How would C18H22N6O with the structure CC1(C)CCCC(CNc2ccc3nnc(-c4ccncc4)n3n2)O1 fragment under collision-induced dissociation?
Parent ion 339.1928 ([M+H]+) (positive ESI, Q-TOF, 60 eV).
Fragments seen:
79.042, 36
91.042, 70
105.045, 100
116.050, 8
120.056, 11
142.052, 7
143.061, 17
168.057, 9
169.064, 77
185.073, 8
197.079, 10
198.078, 61
212.081, 84
225.089, 64
251.105, 11
253.121, 12
